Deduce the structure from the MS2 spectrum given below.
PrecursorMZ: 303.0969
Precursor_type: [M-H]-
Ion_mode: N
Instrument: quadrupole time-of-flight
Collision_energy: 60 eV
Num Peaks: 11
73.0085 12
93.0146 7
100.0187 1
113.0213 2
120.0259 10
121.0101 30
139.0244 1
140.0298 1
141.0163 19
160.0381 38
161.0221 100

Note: [M-H]- assumed; M = 303.0969 + 1.0073 = 304.1042 Da.
Mass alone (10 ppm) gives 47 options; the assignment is C13H15F3N2O3, error +2.3 ppm, RDBE 6.
How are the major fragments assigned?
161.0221 C7H4F3O-, loss of C6H10N2O2
73.0085 C6H-, loss of C7H13F3N2O3
Putative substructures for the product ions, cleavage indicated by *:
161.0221 *Oc1cccc(C(F)(F)F)c1
73.0085 *c1cccc(*)c1
Compound: CCCNC(=O)NC(=O)COc1cccc(C(F)(F)F)c1; Formula: C13H15F3N2O3
